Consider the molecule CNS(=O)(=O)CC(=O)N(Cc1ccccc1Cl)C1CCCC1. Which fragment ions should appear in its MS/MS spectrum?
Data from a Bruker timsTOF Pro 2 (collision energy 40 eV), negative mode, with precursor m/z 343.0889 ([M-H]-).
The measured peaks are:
m/z: 63.963 64.971 76.970 78.986 86.025 92.991 93.998 108.012 133.993
Abund: 13 26 3 3 49 3 100 8 6
label: [O2S-] [HO2S-] [CHO2S-] [CH3O2S-] - [CH3NO2S-] [CH4NO2S-] [C2H6NO2S-] [C3H4NO3S-]
CCS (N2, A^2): 177.3
